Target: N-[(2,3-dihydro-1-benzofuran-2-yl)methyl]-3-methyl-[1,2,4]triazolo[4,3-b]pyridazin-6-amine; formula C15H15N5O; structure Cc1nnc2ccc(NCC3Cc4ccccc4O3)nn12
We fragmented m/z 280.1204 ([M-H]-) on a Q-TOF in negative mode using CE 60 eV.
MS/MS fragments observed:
30-100% at m/z 78.022 93.035 132.044 133.052 148.063.
5-30% at m/z 89.014 91.031 92.025 104.038 105.033 105.046 106.041 118.041 119.050 121.051 131.049.
